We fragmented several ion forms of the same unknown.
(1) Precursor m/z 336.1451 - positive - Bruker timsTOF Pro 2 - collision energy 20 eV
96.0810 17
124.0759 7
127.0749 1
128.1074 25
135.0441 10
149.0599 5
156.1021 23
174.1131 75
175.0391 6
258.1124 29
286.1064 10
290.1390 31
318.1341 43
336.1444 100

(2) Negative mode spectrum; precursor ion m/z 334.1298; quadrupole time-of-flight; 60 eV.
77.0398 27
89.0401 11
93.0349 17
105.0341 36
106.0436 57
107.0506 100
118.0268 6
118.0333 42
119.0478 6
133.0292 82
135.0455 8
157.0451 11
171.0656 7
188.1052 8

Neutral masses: 335.1378 from 336.1451 as [M+H]+; 335.1371 from 334.1298 as [M-H]-.
1. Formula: C17H21NO6
2. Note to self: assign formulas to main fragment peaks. from the [M-H]- precursor, 133.0292 C8H5O2-, 107.0506 C7H7O-, 106.0436 C7H6O-, 105.0341 C7H5O-, 77.0398 C6H5-
3. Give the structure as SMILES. COCC1(C(=O)O)CCCN(C(=O)Cc2ccc3c(c2)OCO3)C1
4. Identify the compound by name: 1-[2-(1,3-dioxaindan-5-yl)acetyl]-3-(methoxymethyl)piperidine-3-carboxylic acid
